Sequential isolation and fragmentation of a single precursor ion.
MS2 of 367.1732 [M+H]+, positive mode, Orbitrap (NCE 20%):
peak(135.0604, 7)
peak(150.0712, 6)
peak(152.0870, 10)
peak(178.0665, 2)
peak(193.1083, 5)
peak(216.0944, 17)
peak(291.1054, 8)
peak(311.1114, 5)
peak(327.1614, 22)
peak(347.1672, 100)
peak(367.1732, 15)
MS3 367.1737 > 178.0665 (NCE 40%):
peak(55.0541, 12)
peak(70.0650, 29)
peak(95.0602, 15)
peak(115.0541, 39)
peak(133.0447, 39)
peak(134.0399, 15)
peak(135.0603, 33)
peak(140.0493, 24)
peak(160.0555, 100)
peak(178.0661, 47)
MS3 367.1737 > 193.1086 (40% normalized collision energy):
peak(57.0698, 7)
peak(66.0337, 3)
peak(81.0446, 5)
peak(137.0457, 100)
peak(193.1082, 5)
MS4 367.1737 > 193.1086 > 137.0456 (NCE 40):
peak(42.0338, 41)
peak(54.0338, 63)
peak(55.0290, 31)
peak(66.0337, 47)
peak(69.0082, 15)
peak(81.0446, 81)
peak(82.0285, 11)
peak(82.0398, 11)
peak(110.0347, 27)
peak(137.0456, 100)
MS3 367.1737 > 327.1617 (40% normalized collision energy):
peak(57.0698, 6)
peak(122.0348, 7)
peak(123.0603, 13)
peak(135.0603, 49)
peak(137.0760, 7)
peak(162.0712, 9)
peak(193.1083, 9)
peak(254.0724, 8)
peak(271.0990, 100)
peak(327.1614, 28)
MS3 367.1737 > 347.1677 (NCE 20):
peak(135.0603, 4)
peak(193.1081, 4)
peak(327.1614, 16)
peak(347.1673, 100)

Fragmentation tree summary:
C18H22F3N4O+ -(C8H13F2N3)-> C10H9FNO+
C18H22F3N4O+ -(C9H9F3)-> C9H13N4O+ -(C4H8)-> C5H5N4O+
C18H22F3N4O+ -(F2H2)-> C18H20FN4O+
C18H22F3N4O+ -(FH)-> C18H21F2N4O+
FORMULA: C18H21F3N4O
SMILES: c12cc(F)ccc1CN(C(=O)Nc1cnn(CC(C)C)c1C(F)F)CC2
